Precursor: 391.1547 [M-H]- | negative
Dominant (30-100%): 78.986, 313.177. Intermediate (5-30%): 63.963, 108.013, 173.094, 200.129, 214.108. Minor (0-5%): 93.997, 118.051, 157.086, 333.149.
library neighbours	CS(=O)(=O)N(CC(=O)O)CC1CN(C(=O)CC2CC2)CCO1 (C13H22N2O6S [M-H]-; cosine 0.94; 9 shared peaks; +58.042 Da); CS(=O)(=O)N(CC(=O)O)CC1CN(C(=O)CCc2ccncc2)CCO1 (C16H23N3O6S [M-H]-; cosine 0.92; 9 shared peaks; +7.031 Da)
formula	C16H28N2O7S
groups	carboxylic acid, amide, sulfonamide, morpholine
name	2-[N-({4-[2-(cyclohexyloxy)acetyl]morpholin-2-yl}methyl)methanesulfonamido]acetic acid
smiles	CS(=O)(=O)N(CC(=O)O)CC1CN(C(=O)COC2CCCCC2)CCO1
instrument	Bruker timsTOF Pro 2
collision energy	40 eV
ccs	189.4
